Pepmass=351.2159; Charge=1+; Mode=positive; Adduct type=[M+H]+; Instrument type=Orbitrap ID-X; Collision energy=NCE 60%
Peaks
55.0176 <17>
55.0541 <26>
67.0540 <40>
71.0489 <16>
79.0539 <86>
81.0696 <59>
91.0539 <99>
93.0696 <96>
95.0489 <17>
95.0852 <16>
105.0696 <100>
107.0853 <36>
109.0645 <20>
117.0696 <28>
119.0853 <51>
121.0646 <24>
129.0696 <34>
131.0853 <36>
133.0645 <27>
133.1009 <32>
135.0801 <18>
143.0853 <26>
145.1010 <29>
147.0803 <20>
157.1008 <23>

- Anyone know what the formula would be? C20H30O5
- Which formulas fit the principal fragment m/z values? 105.0696 C8H9+; 93.0696 C7H9+; 91.0539 C7H7+
- Class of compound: Fatty Acyls / Fatty acids and conjugates
- Any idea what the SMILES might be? CCC=CCC1=C(CCCCC(CCC(=O)O)OC(C)=O)CCC1=O
- Library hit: 4-acetyloxy-8-(3-oxo-2-pent-2-enylcyclopenten-1-yl)octanoic acid
